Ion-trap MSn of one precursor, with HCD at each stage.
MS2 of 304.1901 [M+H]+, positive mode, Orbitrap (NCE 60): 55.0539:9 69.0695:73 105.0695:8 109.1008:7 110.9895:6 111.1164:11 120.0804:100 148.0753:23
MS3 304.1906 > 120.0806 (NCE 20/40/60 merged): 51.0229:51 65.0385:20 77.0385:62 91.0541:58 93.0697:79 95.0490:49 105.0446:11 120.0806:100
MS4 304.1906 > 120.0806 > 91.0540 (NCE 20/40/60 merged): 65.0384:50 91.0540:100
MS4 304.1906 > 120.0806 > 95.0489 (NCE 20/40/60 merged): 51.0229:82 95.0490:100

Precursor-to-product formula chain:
C18H26NO3+ -(C10H16O3)-> C8H10N+ -(CH3N)-> C7H7+
{"formula": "C18H25NO3", "smiles": "CC1(C)C(C(=O)Nc2ccc(C)c(C)c2)CCC1(C)C(=O)O"}
